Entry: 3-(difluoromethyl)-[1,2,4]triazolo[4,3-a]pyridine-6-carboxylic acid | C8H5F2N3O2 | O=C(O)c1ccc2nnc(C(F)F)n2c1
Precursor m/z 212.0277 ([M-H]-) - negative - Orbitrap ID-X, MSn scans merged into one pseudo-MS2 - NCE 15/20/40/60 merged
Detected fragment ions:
148.031 100 C7H3FN3-
168.037 66 C7H4F2N3-
42.999 65
74.003 10
76.019 9
118.041 9 C6H4N3-
50.003 9
212.027 8 C8H4F2N3O2-
